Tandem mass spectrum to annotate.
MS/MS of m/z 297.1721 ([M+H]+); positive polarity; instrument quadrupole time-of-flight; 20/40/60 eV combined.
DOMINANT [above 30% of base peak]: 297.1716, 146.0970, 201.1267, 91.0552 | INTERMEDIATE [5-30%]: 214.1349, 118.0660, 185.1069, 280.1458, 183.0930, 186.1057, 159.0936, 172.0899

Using [M+H]+, the arithmetic 297.1721 - 1.0073 gives 296.1648 Da for M.
Candidate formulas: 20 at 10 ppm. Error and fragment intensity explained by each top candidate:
C14H21FN4O2 -0.1 ppm, 73%
C15H25N2O2P -1.8 ppm, 87%
C16H25ClN2O -2.4 ppm, 72%
C17H20N4O +3.8 ppm, 100%
C10H17FN10 +9.0 ppm, 91%
C17H20N4O (+3.8 ppm, RDBE 10) gives the best fit to the product ions.
Annotated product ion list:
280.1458 C17H18N3O+, loss of ammonia (H3N)
214.1349 C13H16N3+, loss of C4H5NO
185.1069 C12H13N2+, loss of C5H8N2O
183.0930 C12H11N2+, loss of C5H10N2O
91.0552 C7H7+, loss of C10H14N4O
Give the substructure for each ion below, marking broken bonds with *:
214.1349 *CNc1cnn(-c2ccccc2C)c1CC
185.1069 *c1cnn(-c2ccccc2C)c1CC
183.0930 *c1cnn(-c2ccccc2C)c1CC
91.0552 *c1ccccc1C
Spectrum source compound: CCc1c(NCc2cc(C)on2)cnn1-c1ccccc1C, C17H20N4O.
